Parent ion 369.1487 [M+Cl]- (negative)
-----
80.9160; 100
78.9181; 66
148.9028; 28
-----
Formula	C20H22N4O
Instrument	Orbitrap ID-X
Collision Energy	NCE 20
